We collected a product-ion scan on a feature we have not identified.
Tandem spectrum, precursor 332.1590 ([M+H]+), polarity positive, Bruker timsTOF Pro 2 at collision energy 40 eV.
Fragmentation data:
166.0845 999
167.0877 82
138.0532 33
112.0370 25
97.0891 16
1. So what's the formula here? C15H20F3N3O2
2. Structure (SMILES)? CN1CC(NC(=O)c2coc(CC3CC3)n2)CCC1C(F)(F)F
